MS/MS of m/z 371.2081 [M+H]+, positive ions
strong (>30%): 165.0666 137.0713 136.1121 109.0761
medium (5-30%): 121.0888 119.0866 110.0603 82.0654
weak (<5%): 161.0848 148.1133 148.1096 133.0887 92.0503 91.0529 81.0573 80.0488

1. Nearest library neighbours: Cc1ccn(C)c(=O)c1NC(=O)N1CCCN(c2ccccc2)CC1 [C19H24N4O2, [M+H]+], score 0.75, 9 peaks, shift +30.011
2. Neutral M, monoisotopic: 370.2005
3. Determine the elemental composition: C20H26N4O3
4. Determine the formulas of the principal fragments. 165.0666 C8H9N2O2+, 137.0713 C7H9N2O+, 136.1121 C9H14N+, 121.0888 C8H11N+, 119.0866 C9H11+, 110.0603 C6H8NO+, 109.0761 C6H9N2+, 82.0654 C5H8N+
5. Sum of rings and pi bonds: 10
6. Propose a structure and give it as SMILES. Cc1cc(C)c(NC(=O)CN(C)C(=O)Nc2c(C)ccn(C)c2=O)c(C)c1
7. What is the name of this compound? 2-{[(1,4-dimethyl-2-oxo-1,2-dihydropyridin-3-yl)carbamoyl](methyl)amino}-N-(2,4,6-trimethylphenyl)acetamide
8. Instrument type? Bruker timsTOF Pro 2
9. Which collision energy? 60 eV
10. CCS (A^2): 189.7
